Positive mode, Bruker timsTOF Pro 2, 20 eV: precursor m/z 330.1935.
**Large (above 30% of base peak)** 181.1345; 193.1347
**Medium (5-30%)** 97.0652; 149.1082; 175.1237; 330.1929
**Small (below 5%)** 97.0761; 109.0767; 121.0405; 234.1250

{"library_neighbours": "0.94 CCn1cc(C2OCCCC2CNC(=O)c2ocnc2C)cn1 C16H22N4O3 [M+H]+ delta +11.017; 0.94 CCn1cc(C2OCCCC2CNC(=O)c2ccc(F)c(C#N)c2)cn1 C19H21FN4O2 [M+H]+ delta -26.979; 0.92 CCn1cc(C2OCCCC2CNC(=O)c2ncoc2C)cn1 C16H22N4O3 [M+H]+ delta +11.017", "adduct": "[M+H]+", "formula": "C17H23N5O2", "fragments": "193.1347 C11H17N2O+, 181.1345 C10H17N2O+, 175.1237 C11H15N2+, 149.1082 C9H13N2+, 97.0652 C6H9O+", "smiles": "CCn1cc(C2OCCCC2CNC(=O)c2cncnc2C)cn1"}
